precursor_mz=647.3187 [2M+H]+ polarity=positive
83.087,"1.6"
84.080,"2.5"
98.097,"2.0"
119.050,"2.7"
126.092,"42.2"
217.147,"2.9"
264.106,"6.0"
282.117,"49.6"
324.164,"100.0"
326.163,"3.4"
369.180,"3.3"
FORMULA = C17H25NO3S
GROUPS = amide, sulfone, benzene ring, pyrrolidine
SMILES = CC(C)S(=O)(=O)c1ccc(CC(=O)N2CCC(C)(C)C2)cc1
INSTRUMENT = Bruker timsTOF Pro 2
COLLISION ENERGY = 60 eV
CCS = 248.6
